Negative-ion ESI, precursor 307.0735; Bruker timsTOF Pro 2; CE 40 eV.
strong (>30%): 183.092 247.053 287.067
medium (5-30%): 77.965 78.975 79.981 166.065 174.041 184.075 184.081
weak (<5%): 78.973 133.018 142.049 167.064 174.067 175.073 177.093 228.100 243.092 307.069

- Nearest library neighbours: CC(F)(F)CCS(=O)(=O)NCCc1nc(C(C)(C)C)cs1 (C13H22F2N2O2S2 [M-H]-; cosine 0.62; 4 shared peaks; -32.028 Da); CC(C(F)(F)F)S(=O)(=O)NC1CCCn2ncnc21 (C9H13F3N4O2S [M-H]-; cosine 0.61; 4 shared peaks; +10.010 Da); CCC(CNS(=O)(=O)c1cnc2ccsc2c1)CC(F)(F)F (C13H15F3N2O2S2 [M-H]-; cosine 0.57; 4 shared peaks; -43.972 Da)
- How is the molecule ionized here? [M-H]-
- Which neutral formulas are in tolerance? C12H15F3N2O2S (+0.5 ppm), C15H9FN6O (-4.6 ppm), C9H17ClN6O2S (-4.7 ppm); 66 CHNOPSFCl formulas within 10 ppm
- MolecularFormula: C12H15F3N2O2S
- Product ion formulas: 287.067 C12H13F2N2O2S-, 247.053 C10H10F3N2S-, 79.981 H2NO2S-
- NEUTRAL_LOSSES: FH (hydrogen fluoride) to 287.067
- Connectivity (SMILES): NS(=O)(=O)c1ccc(NC2CCCC2)c(C(F)(F)F)c1
